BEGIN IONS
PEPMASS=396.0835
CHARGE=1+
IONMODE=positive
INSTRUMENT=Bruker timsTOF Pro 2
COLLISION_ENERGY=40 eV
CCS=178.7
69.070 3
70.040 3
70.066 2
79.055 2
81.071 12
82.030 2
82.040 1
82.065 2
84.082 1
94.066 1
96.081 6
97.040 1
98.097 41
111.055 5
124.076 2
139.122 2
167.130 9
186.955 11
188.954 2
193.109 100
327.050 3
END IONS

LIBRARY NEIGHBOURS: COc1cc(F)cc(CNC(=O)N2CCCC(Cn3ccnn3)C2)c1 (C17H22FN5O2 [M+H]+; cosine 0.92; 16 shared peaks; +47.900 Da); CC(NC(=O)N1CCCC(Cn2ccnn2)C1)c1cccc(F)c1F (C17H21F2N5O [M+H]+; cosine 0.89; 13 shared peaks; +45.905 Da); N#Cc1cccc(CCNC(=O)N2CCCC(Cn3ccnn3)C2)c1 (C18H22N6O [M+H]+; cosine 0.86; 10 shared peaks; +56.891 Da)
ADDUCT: [M+H]+
FORMULA: C16H19BrFN5O
SMILES: O=C(NCc1cc(F)ccc1Br)N1CCCC(Cn2ccnn2)C1
NAME: N-[(2-bromo-5-fluorophenyl)methyl]-3-[(1H-1,2,3-triazol-1-yl)methyl]piperidine-1-carboxamide
